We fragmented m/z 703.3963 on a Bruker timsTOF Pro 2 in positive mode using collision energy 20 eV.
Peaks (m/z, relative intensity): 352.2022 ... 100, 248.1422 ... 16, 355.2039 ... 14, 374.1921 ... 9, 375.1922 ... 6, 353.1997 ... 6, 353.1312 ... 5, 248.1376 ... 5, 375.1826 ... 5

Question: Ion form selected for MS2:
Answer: [2M+H]+
Question: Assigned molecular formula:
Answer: C21H25N3O2
Question: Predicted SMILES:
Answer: CC(c1ccccc1)N(C)C(=O)C(=O)N1CCN(c2ccccc2)CC1
